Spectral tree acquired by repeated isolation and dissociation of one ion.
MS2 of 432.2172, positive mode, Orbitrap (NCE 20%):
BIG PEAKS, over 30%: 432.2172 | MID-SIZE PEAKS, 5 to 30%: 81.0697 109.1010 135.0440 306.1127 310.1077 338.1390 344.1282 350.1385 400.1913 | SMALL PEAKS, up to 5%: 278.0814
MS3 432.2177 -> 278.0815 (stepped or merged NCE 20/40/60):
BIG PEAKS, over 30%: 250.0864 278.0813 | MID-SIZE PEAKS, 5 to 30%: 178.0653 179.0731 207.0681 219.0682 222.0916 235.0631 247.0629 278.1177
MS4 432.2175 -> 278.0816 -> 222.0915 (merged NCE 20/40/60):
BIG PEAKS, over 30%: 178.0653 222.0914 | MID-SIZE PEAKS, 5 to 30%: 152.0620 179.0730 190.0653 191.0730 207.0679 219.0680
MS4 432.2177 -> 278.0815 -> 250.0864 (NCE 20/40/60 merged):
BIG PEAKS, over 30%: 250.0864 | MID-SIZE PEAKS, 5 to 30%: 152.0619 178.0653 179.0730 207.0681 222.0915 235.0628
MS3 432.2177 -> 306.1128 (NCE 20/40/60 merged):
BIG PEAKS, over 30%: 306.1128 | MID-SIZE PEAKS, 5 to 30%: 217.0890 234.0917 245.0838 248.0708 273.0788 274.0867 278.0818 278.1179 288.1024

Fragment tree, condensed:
C27H30NO4+ -(C10H18O)-> C17H12NO3+ -(C2O2)-> C15H12NO+
C27H30NO4+ -(C10H18O)-> C17H12NO3+ -(CO)-> C16H12NO2+
C27H30NO4+ -(C8H14O)-> C19H16NO3+
1. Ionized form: [M+H-H2O]+
2. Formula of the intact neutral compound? C27H31NO5
3. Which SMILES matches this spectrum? COc1ccc(C2(O)c3c(ccc4c3OC(C)(CCC=C(C)C)C=C4)NC(=O)C2OC)cc1
